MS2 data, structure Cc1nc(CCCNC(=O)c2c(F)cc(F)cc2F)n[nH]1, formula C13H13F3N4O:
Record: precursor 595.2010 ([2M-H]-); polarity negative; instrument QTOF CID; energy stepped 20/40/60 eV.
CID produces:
297.0967 = 100 <C13H12F3N4O->
165.0839 = 11
165.0787 = 63 <C7H9N4O->
131.0107 = 6 <C6H2F3->
111.0081 = 3
111.0040 = 7 <C6HF2->
Ion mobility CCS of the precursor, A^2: 226.9
